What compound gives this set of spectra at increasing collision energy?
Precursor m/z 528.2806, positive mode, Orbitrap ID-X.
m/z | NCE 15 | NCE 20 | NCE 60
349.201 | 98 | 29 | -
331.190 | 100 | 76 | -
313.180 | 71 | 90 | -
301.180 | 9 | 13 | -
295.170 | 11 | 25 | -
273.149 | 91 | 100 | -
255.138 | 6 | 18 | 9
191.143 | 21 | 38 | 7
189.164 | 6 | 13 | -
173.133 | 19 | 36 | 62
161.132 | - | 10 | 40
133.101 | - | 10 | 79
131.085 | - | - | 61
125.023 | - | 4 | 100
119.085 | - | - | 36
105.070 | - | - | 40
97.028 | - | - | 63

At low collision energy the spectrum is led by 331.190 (C20H27O4+); at high energy, 125.023 (C6H5O3+) takes over.
Question: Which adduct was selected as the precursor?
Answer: [M+NH4]+
Question: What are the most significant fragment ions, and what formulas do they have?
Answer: 349.201 C20H29O5+; 331.190 C20H27O4+; 313.180 C20H25O3+; 301.180 C19H25O3+; 295.170 C20H23O2+; 273.149 C17H21O3+; 255.138 C17H19O2+; 191.143 C13H19O+
Question: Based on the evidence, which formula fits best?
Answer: C26H38O10
Question: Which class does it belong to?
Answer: Prenol lipids / Terpene glycosides
Question: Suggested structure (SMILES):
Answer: C=C1CCC2C(C)(CO)C(OC3OC(CO)C(O)C(O)C3O)CCC2(C)C1C(=O)CC1=CCOC1=O
